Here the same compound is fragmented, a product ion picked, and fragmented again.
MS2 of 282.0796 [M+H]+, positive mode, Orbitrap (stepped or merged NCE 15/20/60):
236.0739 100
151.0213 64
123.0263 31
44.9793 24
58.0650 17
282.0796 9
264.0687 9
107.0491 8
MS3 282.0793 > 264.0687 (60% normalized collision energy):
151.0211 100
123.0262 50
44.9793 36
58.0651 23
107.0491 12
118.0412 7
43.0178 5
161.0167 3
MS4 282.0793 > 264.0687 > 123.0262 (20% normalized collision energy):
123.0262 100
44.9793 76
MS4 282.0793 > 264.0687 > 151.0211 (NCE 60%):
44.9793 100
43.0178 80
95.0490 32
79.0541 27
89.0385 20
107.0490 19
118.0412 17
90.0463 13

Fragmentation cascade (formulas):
C13H16NO4S+ -(H2O)-> C13H14NO3S+ -(C6H7NO3)-> C7H7S+
C13H16NO4S+ -(H2O)-> C13H14NO3S+ -(C5H7NO2)-> C8H7OS+
{"formula": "C13H15NO4S", "smiles": "CC(C)(NC(=O)C1CSc2ccccc2O1)C(=O)O"}
